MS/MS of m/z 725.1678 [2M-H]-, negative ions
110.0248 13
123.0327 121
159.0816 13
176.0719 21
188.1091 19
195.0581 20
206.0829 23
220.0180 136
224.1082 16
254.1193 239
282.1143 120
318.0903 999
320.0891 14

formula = C18H18ClNO5
groups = carboxylic acid; amide; benzene ring; furan; aryl chloride
name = 5-({[4-(2-chlorophenyl)oxan-4-yl]methyl}carbamoyl)furan-2-carboxylic acid
smiles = O=C(O)c1ccc(C(=O)NCC2(c3ccccc3Cl)CCOCC2)o1
instrument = Bruker timsTOF Pro 2
collision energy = 60 eV
ccs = 256.1
